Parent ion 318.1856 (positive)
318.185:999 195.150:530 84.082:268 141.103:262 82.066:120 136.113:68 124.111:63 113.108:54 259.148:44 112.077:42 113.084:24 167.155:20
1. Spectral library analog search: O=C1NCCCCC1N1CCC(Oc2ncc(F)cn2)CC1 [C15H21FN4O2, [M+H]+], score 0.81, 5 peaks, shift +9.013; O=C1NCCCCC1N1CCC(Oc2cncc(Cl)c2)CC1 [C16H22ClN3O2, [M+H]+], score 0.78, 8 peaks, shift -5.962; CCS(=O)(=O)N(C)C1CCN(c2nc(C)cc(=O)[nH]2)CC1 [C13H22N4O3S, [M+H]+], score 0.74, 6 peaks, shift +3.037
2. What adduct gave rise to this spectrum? [M+H]+
3. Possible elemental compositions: C12H21F2N7O (+2.4 ppm), C19H24FNO2 (-2.5 ppm), C14H27N3O3S (+3.2 ppm), C16H25F2NO3 (-6.1 ppm); 21 CHNOPSFCl formulas within 10 ppm
4. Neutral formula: C14H27N3O3S
5. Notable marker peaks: 84.082 = tetrahydropyridinium (piperidine type)
6. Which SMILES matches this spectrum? C(C)S(=O)(=O)N(C)C1CCN(C2CCCN(C)C2=O)CC1
7. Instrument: Bruker timsTOF Pro 2
8. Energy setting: stepped 20/40/60 eV
9. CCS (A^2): 175.4
